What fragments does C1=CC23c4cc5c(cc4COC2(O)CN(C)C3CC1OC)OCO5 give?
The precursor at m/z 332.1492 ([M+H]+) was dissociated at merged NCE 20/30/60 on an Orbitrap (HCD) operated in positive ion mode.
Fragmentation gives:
44.0495 ... 36
120.0807 ... 50
153.0698 ... 255
181.0650 ... 373
210.0917 ... 59
211.0758 ... 89
238.0867 ... 69
240.1022 ... 125
243.1021 ... 32
254.1179 ... 48
264.1022 ... 61
271.1210 ... 75
282.1130 ... 86
286.1443 ... 52
314.1391 ... 999
332.1497 ... 152
